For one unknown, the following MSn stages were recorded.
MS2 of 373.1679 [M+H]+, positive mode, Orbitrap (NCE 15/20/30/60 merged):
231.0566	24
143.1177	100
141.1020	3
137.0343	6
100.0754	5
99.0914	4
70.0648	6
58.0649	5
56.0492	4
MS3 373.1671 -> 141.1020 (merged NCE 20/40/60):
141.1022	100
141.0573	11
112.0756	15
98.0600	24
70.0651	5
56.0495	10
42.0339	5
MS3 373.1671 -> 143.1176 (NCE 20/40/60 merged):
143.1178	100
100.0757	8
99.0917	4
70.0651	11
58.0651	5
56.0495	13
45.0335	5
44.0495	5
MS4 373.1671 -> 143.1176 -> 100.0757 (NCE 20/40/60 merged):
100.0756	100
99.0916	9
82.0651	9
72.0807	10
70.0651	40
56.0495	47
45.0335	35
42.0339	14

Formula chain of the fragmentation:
C19H22FN4O3+ -(C12H9FN2O2)-> C7H13N2O+
C19H22FN4O3+ -(C12H7FN2O2)-> C7H15N2O+ -(C2H5N)-> C5H10NO+
- What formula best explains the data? C19H21FN4O3
- Give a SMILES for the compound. O=C(Nc1ccc(Oc2ccc(F)cc2)nc1)N1CCN2CCOCC2C1
